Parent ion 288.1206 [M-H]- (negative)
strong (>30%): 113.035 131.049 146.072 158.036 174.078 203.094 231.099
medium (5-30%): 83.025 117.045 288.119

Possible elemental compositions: C17H17F2NO (+0.2 ppm), C7H15F4N7O (+1.6 ppm), C12H15N7O2 (-2.9 ppm), C14H18F3NO2 (-3.8 ppm), C12H17F6N (+4.7 ppm); 13 CHNOPSFCl formulas within 5 ppm. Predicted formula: C12H15N7O2. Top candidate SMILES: Cn1nnnc1-c1cccc(NC(=O)CNC(=O)CN)c1. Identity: 2-amino-N-({[3-(1-methyl-1H-1,2,3,4-tetrazol-5-yl)phenyl]carbamoyl}methyl)acetamide. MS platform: Orbitrap ID-X. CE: 30% (normalized).
